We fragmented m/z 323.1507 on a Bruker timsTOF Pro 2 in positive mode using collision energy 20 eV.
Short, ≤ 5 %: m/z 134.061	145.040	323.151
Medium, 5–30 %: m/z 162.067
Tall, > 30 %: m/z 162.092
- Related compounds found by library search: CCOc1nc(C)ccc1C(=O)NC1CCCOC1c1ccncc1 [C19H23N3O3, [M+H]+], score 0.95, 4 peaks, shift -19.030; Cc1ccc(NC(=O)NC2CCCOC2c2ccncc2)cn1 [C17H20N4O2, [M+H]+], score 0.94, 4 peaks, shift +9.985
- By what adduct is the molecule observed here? [M+H]+
- Candidate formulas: C11H23F4N2O2P (+0.3 ppm), C18H18N4O2 (+1.4 ppm), C7H21ClF2N8O2 (-3.0 ppm), C17H23ClN2O2 (-4.3 ppm), C15H24F2O3S (+6.2 ppm); 41 CHNOPSFCl formulas within 10 ppm
- Elemental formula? C18H18N4O2
- Label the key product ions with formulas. 162.092 C10H12NO+, 162.067 C8H8N3O+, 134.061 C8H8NO+
- Translate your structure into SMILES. O=C(NC1CCCOC1c1ccncc1)c1cn2ccccc2n1
- Proper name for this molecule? N-[(2R,3S)-2-(pyridin-4-yl)oxan-3-yl]imidazo[1,2-a]pyridine-2-carboxamide
